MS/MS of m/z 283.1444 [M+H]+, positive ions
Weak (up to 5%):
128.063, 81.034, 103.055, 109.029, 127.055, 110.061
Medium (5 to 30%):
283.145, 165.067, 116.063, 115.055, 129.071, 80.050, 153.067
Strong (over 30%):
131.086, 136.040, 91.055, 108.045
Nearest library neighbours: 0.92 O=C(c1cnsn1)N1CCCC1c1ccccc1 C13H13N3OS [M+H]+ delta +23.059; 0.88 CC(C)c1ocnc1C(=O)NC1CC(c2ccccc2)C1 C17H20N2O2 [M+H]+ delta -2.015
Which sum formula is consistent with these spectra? C17H18N2O2
Q: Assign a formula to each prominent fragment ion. 165.067 C8H9N2O2+, 136.040 C7H6NO2+, 131.086 C10H11+, 129.071 C10H9+, 116.063 C9H8+, 115.055 C9H7+, 108.045 C6H6NO+, 91.055 C7H7+
Q: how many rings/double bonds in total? 10
Detected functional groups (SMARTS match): amide; benzene ring
Tentative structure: O=C(NCC1CC1c1ccccc1)c1ocnc1C1CC1
Instrument: Bruker timsTOF Pro 2
Energy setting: stepped 20/40/60 eV
CCS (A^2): 163.5
